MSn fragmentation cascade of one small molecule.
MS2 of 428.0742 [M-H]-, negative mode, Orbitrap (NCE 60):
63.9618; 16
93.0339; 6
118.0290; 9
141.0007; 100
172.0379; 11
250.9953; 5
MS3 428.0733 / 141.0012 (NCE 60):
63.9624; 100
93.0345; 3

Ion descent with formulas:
C20H18N3O4S2-, minus C14H13N3O2S gives C6H5O2S-
formula	C20H19N3O4S2
smiles	CCOc1ccc(NC(=O)CSc2ccc(S(=O)(=O)c3ccccc3)nn2)cc1
name	2-{[6-(BENZENESULFONYL)PYRIDAZIN-3-YL]SULFANYL}-N-(4-ETHOXYPHENYL)ACETAMIDE
